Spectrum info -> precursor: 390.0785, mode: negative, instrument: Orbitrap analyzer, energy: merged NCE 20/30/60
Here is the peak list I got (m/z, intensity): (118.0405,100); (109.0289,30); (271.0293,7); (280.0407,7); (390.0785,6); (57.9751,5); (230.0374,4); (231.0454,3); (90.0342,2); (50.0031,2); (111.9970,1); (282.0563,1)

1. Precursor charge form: [M-H]-
2. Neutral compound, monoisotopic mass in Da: 391.0851
3. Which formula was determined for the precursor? C18H12N7O2S-
4. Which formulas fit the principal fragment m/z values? 280.0407 C12H6N7S-; 271.0293 C12H7N4O2S-; 118.0405 C6H4N3-; 109.0289 C6H5O2-
5. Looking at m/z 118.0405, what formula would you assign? C6H4N3-
6. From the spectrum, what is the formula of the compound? C18H13N7O2S
7. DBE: 16
8. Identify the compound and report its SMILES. c1cccc2c1OC(c1nn3c(Cn4nnc5ccccc54)nnc3s1)CO2
